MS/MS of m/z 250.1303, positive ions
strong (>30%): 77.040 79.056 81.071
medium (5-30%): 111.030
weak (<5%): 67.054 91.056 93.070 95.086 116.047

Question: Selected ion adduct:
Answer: [M+H]+
Question: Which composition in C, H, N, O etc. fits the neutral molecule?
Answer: C11H15N5O2
Question: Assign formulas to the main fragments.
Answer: 111.030 C3H3N4O+; 81.071 C6H9+; 79.056 C6H7+; 77.040 C6H5+
Question: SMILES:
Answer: c1(C(N)=O)[nH]nnc1NC(=O)CC1C=CCCC1
Question: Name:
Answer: 4-[2-(cyclohex-2-en-1-yl)acetamido]-1H-1,2,3-triazole-5-carboxamide
Question: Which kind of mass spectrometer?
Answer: Bruker timsTOF Pro 2
Question: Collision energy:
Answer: 60 eV
Question: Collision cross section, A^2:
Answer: 155.9
